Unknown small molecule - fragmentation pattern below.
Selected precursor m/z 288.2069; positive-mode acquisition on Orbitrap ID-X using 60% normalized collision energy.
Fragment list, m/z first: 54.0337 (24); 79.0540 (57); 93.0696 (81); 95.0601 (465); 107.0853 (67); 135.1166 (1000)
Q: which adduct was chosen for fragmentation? [M+H]+. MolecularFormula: C17H25N3O. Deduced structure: CN(Cc1nccn1C)C(=O)C12CC3CC(CC(C3)C1)C2.
